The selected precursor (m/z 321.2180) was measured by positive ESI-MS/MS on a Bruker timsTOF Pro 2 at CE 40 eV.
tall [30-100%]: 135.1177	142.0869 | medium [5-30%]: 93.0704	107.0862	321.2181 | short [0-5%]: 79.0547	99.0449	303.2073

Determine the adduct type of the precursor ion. [M+H]+. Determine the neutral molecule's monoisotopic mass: 320.2100. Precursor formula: C18H29N2O3+. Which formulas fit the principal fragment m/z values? 142.0869 C7H12NO2+, 135.1177 C10H15+, 107.0862 C8H11+, 93.0704 C7H9+. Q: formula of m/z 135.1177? C10H15+. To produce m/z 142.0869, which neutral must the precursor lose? C11H17NO. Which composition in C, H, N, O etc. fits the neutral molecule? C18H28N2O3. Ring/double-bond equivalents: 6. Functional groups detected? carboxylic acid, amide, tertiary amine, piperidine. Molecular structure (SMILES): C1(C(=O)O)CCN(CC(=O)NC2C3CC4CC(C3)CC2C4)CC1.
